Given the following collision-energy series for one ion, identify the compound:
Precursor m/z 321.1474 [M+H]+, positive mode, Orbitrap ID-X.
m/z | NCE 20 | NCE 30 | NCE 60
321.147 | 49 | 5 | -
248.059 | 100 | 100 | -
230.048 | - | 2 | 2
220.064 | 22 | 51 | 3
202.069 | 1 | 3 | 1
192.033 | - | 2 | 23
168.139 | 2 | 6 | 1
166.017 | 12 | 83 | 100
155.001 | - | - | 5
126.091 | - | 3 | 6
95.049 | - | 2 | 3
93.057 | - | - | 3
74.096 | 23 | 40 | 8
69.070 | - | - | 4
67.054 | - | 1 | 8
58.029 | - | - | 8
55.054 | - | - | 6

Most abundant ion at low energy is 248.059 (C12H11ClN3O+); at high energy it is 166.017 (C7H5ClN3+).
fragments	248.059 C12H11ClN3O+, 220.064 C11H11ClN3+, 192.033 C9H7ClN3+, 166.017 C7H5ClN3+, 74.096 C4H12N+
formula	C16H21ClN4O
smiles	CC(C)N(C)C(=O)C1CCN(c2ncc(C#N)cc2Cl)CC1
